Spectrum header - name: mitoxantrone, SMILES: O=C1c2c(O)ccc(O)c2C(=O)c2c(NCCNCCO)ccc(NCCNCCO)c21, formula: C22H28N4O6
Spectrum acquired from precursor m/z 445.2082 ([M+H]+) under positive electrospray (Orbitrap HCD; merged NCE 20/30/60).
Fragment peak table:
**Tall** 88.0753 [C4H10NO+]
**Medium** 70.0648 [C4H8N+] 297.0867 [C16H13N2O4+] 358.1394 [C18H20N3O5+] 445.2083 [C22H29N4O6+]
**Short** 44.0494 [C2H6N+] 74.0598 [C3H8NO+] 283.0714 [C15H11N2O4+]
